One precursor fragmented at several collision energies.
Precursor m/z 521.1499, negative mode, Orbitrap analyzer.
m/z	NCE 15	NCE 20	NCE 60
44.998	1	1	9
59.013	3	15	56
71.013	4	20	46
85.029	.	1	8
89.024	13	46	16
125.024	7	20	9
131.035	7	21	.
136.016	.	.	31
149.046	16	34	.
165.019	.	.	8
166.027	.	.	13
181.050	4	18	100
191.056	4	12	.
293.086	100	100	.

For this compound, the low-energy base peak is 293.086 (C11H17O9-) and the high-energy base peak is 181.050 (C9H9O4-).
1. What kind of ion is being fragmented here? [M+HCOO]-
2. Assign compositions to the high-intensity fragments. 293.086 C11H17O9-; 191.056 C7H11O6-; 181.050 C9H9O4-; 166.027 C8H6O4-; 149.046 C5H9O5-; 136.016 C7H4O3-; 131.035 C5H7O4-; 125.024 C6H5O3-
3. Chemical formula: C20H28O13
4. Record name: Primeverin
5. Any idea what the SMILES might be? COC(=O)c1ccc(OC)cc1OC1OC(COC2OCC(O)C(O)C2O)C(O)C(O)C1O
